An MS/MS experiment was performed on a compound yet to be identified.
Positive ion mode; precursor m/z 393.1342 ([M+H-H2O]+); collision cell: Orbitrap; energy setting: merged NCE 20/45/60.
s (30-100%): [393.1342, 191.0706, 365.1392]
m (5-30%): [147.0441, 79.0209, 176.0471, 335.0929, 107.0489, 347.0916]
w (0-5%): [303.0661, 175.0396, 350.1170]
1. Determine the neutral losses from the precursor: CO (carbon monoxide) to 365.1392
2. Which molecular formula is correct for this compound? C23H22O7
3. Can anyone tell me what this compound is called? Sarcolobine
4. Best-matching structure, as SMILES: COc1cc2c(cc1OC)C1(O)C(=O)c3ccc4c(c3OC1CO2)C1C(O4)C1(C)C
